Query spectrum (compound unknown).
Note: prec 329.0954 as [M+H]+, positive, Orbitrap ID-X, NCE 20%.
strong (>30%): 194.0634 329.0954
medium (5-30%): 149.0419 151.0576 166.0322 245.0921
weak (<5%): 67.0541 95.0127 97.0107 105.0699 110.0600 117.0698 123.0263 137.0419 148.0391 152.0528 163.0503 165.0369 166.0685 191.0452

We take [M+H]+, so the intact neutral weighs 329.0954 - 1.0073 = 328.0881 Da.
How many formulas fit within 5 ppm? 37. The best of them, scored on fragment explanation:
C17H16N2O3S -0.1 ppm, 100%
C14H17FN2O4S -3.6 ppm, 100%
C12H16F4N2O2S +3.8 ppm, 98%
Coverage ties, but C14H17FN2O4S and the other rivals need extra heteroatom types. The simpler C17H16N2O3S is right (-0.1 ppm; RDBE 11).
Peak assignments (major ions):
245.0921 C13H13N2O3+, loss of C4H4S
194.0634 C10H12NOS+, loss of C7H5NO2
191.0452 C9H7N2O3+, loss of C8H10S
166.0322 C8H8NOS+, loss of C9H9NO2
151.0576 C9H11S+, loss of C8H6N2O3
149.0419 C9H9S+, loss of C8H8N2O3
110.0600 C6H8NO+, loss of C11H9NO2S
Each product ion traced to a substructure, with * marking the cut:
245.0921 *C1CCN(C(=O)c2cc(-c3ccco3)on2)CC1
194.0634 *C(=O)N1CCC(c2cccs2)CC1
151.0576 *CCC(CC*)c1cccs1
149.0419 *CCC(CC*)c1cccs1
Record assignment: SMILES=O=C(c1cc(-c2ccco2)on1)N1CCC(c2cccs2)CC1; formula=C17H16N2O3S
Positional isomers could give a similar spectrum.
